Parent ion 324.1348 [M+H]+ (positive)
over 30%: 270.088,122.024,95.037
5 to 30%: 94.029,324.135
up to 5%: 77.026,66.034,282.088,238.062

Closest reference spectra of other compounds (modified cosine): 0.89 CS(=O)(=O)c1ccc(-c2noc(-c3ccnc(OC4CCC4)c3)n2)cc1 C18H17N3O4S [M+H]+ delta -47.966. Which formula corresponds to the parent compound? C18H17N3O3. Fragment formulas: 270.088 C14H12N3O3+, 95.037 C5H5NO+, 94.029 C5H4NO+. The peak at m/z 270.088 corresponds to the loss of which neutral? C4H6. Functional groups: methoxy; benzene ring; pyridine. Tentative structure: c1(OC)ccccc1-c1noc(-c2ccnc(OC3CCC3)c2)n1. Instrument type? Bruker timsTOF Pro 2. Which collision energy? stepped 20/40/60 eV. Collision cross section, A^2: 184.8.
